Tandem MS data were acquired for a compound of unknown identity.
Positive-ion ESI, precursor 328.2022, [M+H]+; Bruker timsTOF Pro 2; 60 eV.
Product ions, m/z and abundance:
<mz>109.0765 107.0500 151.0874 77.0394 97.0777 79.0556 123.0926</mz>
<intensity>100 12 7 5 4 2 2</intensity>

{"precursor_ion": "C19H26N3O2+", "fragments": "151.0874 C8H11N2O+; 109.0765 C6H9N2+; 107.0500 C7H7O+; 97.0777 C5H9N2+; 77.0394 C6H5+", "diagnostic_ions": "77.0394 = phenyl", "formula": "C19H25N3O2", "groups": "amide; benzene ring; pyrazole", "smiles": "Cc1n[nH]c(C)c1CCC(=O)N1Cc2ccccc2OC(C)(C)C1"}
